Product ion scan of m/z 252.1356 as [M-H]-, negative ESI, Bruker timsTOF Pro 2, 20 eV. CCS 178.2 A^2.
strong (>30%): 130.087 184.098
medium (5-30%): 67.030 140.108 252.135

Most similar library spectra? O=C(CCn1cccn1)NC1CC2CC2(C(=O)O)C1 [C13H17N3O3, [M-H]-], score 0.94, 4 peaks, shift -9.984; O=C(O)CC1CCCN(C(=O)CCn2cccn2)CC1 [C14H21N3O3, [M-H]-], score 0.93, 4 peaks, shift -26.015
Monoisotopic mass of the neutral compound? 253.1426
Provide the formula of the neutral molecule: C12H19N3O3
Which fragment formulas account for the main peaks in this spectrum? 184.098 C9H14NO3-; 140.108 C8H14NO-; 130.087 C6H12NO2-
Proper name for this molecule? (2S,3S)-2-[3-(1H-imidazol-1-yl)propanamido]-3-methylpentanoic acid
Structure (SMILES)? CCC(C)C(NC(=O)CCn1ccnc1)C(=O)O
